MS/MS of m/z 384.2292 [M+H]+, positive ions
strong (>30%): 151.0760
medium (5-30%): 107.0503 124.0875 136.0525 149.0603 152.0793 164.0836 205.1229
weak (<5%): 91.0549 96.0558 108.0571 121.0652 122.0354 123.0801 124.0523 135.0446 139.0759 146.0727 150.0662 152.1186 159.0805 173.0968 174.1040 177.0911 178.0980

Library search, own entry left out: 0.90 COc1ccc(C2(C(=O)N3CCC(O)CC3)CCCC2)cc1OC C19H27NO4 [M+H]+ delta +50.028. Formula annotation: C22H29N3O3. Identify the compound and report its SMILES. CCn1nc(NC(=O)C2(c3ccc(OC)c(OC)c3)CCCC2)cc1C1CC1. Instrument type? Bruker timsTOF Pro 2. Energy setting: 60 eV. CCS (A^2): 197.7.
